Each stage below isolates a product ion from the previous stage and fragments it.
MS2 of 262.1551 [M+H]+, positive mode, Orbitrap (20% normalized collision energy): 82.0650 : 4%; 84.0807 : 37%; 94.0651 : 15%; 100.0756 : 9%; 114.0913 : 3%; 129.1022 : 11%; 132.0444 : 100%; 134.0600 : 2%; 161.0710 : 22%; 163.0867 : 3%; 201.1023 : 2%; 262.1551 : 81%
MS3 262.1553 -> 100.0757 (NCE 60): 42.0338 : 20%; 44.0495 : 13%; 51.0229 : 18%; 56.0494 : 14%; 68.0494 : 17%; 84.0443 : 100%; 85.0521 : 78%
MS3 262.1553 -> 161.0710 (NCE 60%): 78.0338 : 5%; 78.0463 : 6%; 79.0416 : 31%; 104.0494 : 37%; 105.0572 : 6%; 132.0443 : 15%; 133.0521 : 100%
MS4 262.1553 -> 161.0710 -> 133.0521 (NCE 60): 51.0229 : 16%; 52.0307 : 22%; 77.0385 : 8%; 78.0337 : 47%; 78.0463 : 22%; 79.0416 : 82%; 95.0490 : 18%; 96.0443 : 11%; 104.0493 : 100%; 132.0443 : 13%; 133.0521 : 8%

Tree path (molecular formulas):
C14H20N3O2+ -(C9H10N2O)-> C5H10NO+
C14H20N3O2+ -(C5H11NO)-> C9H9N2O+ -(CH2N)-> C8H7NO+
FORMULA: C14H19N3O2
SMILES: CN1CCC(O)(CNCc2cc3cnccc3o2)C1
